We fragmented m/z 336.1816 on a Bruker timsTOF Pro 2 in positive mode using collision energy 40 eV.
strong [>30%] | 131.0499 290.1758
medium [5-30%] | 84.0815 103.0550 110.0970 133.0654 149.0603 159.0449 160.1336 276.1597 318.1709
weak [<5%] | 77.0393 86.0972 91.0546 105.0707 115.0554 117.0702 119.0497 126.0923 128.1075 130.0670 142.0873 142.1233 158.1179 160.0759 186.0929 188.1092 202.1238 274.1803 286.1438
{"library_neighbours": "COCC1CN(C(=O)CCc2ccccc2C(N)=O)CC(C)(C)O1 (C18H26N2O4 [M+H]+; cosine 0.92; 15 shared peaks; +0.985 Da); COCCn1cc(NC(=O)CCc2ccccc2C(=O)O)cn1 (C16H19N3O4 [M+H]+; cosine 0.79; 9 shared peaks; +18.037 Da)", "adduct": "[M+H]+", "neutral_mass": "335.1733", "formula": "C18H25NO5", "name": "2-{3-[6-(methoxymethyl)-2,2-dimethylmorpholin-4-yl]-3-oxopropyl}benzoic acid", "smiles": "CC1(C)CN(C(=O)CCc2ccccc2C(=O)O)CC(COC)O1"}
